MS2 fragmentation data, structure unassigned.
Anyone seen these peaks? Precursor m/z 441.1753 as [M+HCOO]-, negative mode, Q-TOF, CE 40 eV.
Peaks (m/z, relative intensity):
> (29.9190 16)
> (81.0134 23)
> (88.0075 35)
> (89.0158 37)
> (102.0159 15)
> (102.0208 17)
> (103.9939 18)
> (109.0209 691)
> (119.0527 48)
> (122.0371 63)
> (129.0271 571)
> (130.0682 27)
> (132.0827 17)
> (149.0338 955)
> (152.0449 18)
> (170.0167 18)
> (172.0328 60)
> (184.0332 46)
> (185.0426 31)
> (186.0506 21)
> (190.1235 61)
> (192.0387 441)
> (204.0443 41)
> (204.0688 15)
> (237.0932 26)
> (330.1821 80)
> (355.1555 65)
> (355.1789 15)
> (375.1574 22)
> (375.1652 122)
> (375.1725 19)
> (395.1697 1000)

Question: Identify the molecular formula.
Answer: C19H23F3N4O2
Question: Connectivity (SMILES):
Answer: Cc1cccc(C(CNC(=O)c2cnn(CC(F)(F)F)c2)N2CCOCC2)c1
Question: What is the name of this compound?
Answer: N-[2-(3-methylphenyl)-2-(morpholin-4-yl)ethyl]-1-(2,2,2-trifluoroethyl)-1H-pyrazole-4-carboxamide
